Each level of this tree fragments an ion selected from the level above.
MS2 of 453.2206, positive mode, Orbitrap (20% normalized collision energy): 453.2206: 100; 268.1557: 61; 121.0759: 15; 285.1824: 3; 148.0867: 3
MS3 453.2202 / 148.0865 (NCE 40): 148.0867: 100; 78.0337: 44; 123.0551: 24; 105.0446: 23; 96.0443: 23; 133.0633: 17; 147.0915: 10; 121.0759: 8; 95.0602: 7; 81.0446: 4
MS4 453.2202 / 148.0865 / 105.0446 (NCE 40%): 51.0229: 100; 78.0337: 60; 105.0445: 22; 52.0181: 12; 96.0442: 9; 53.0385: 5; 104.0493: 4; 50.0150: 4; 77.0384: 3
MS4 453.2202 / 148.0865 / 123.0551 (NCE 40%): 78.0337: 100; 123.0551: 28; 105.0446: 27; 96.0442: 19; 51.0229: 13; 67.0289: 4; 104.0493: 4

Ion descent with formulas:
C24H27F2N6O+, minus C16H17F2N3O gives C8H10N3+, minus C2H5N gives C6H5N2+
{"adduct": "[M+H]+", "formula": "C24H26F2N6O", "smiles": "CC(NC(=O)CCc1ccc(F)c(F)c1)c1cncc(N2CCN(c3ccccn3)CC2)n1"}
